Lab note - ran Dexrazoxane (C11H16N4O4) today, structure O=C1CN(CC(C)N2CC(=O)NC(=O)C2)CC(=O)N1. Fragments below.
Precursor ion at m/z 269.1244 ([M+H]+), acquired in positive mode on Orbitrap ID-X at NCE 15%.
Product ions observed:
| m/z | rel. int. | ion |
|---|---|---|
| 70.0651 | 4 | C4H8N+ |
| 99.0917 | 3 | C5H11N2+ |
| 127.0866 | 5 | C6H11N2O+ |
| 155.0816 | 100 | C7H11N2O2+ |
| 269.1251 | 4 | C11H17N4O4+ |
